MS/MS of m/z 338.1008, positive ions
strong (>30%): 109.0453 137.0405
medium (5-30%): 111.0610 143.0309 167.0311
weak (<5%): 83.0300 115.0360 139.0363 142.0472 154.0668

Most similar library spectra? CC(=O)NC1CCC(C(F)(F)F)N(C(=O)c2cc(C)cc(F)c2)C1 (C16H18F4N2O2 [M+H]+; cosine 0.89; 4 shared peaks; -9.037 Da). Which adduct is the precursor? [M+H]+. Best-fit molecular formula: C17H14F3NO3. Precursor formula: C17H15F3NO3+. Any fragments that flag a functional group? 109.0453 = fluorobenzyl. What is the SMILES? Cc1c(F)cccc1C(=O)NC(CC(=O)O)c1ccc(F)cc1F. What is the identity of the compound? 3-(2,4-difluorophenyl)-3-[(3-fluoro-2-methylphenyl)formamido]propanoic acid. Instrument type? Bruker timsTOF Pro 2. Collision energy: 40 eV. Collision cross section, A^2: 250.0.
